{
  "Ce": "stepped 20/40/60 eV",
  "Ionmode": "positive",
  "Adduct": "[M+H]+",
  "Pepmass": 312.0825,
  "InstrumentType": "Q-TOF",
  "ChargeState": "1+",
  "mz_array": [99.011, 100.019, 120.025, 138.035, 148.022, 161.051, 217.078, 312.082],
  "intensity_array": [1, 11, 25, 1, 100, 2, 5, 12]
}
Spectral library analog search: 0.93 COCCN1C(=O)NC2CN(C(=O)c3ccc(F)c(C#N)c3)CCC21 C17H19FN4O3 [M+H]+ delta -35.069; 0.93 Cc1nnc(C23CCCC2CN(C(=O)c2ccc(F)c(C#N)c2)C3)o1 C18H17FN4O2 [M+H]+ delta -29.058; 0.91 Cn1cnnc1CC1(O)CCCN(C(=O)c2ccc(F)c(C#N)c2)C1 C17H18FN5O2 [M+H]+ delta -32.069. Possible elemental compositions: C21H10FNO (+1.9 ppm), C9H13F3N5O2P (-2.2 ppm), C13H14FN3O3S (+4.0 ppm), C7H17Cl2F2N5O2 (+8.0 ppm), C11H22NO3PS2 (-8.5 ppm); 65 CHNOPSFCl formulas within 10 ppm. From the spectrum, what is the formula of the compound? C13H14FN3O3S. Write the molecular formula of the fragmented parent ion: C13H15FN3O3S+. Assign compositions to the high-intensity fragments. 217.078 C12H10FN2O+; 120.025 C7H3FN+; 100.019 C7H2N+. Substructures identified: amide, nitrile, sulfonamide, benzene ring, pyrrolidine, aryl fluoride. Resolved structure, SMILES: CNS(=O)(=O)C1CCN(C(=O)c2ccc(F)c(C#N)c2)C1. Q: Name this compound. 1-(3-cyano-4-fluorobenzoyl)-N-methylpyrrolidine-3-sulfonamide.
